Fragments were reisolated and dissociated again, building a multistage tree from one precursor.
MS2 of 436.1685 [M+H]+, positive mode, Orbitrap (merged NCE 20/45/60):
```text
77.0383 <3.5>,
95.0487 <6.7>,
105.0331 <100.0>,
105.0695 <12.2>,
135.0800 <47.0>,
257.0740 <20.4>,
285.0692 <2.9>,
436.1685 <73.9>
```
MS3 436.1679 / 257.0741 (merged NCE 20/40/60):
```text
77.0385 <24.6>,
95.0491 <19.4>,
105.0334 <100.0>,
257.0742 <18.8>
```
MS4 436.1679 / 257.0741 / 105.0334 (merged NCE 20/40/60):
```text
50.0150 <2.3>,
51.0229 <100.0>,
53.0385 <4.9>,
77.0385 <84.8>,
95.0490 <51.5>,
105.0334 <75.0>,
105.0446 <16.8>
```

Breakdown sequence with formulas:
C24H26N3O3S+, minus C10H13NO2 gives C14H13N2OS+, minus C7H8N2S gives C7H5O+
{"formula": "C24H25N3O3S", "smiles": "COc1ccccc1CCNC(=O)C1CCCc2sc(NC(=O)c3ccccc3)nc21"}
